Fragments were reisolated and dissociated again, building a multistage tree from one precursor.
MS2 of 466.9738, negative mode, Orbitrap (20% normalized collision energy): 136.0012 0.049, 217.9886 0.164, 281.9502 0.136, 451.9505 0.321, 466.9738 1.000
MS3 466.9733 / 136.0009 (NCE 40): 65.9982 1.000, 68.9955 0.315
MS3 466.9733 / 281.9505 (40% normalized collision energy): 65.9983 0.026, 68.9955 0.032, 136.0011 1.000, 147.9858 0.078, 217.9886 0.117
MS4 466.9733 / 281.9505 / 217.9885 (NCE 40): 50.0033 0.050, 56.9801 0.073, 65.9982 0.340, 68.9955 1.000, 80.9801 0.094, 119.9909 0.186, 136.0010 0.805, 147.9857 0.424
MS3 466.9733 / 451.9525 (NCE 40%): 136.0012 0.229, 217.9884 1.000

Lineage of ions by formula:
C16H11ClF3N2O5S2-, minus C12H10ClNO4S2 gives C4HF3NO-
C16H11ClF3N2O5S2-, minus CH3 gives C15H8ClF3N2O5S2-
adduct: [M-H]-
formula: C16H12ClF3N2O5S2
smiles: COc1cc(Cl)c(NS(=O)(=O)c2cc(-c3cc(C(F)(F)F)on3)cs2)c(OC)c1
name: N-(2-chloro-4,6-dimethoxyphenyl)-4-[5-(trifluoromethyl)-1,2-oxazol-3-yl]thiophene-2-sulfonamide
